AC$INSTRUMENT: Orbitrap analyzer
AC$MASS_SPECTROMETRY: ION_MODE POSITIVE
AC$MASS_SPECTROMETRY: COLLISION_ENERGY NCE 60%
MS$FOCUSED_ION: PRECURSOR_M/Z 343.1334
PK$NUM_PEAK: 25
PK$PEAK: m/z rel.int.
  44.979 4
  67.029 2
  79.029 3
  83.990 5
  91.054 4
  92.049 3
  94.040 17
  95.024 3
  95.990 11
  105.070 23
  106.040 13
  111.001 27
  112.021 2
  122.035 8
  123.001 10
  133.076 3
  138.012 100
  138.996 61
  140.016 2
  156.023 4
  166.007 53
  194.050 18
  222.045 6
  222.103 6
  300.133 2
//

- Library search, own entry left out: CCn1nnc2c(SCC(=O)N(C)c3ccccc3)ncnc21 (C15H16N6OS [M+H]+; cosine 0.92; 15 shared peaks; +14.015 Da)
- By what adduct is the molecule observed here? [M+H]+
- Which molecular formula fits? C16H18N6OS
- PRECURSOR_FORMULA: C16H19N6OS+
- Which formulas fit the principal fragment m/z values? 222.045 C8H8N5OS+; 194.050 C7H8N5S+; 105.070 C8H9+; 95.990 C4H2NS+; 91.054 C7H7+; 83.990 C3H2NS+; 44.979 CHS+
- Proposed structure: CCn1nnc2c(SCC(=O)NCCc3ccccc3)ncnc21
